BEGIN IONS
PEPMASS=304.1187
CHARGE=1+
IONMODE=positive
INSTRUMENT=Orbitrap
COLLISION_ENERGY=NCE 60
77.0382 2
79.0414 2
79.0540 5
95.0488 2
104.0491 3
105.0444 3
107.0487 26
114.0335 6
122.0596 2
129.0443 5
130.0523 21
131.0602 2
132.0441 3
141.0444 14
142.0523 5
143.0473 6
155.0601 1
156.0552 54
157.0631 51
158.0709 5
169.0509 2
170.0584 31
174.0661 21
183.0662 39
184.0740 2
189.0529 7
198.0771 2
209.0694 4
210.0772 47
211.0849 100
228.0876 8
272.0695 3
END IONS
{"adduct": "[M+H]+", "formula": "C17H13N5O", "smiles": "c1ccc(OCc2nc3nccc(-c4cccnc4)n3n2)cc1"}
